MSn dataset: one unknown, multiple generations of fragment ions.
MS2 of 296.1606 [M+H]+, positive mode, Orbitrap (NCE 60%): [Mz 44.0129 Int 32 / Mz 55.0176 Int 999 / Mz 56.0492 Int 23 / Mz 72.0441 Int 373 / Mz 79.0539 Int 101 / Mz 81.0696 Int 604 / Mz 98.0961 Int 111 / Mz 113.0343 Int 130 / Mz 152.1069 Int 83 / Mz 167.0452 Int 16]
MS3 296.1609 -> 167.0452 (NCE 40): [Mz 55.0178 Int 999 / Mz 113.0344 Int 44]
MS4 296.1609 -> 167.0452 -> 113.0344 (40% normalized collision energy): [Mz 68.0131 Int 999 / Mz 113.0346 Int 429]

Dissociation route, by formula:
C14H22N3O4+ -(C7H15NO)-> C7H7N2O3+ -(C3H2O)-> C4H5N2O2+
Elemental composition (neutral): C14H21N3O4
Elucidated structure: COC1CCCC(NC(=O)CCn2cc[nH]c(=O)c2=O)C1
